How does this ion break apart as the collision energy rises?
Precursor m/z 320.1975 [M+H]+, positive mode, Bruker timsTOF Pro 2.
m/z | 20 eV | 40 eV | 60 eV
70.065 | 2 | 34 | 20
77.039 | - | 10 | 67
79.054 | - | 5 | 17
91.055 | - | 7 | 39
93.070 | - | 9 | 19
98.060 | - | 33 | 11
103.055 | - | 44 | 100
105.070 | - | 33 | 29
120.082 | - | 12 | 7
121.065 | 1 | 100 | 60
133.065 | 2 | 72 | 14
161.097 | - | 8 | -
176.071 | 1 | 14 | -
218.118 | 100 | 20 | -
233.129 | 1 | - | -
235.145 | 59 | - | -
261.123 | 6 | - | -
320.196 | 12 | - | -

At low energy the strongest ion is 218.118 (C13H16NO2+), but at high energy 103.055 (C8H7+) outgrows it.
FORMULA: C17H25N3O3
SMILES: CC(C)NC(=O)NCCc1ccc(OCC(=O)NC2CC2)cc1
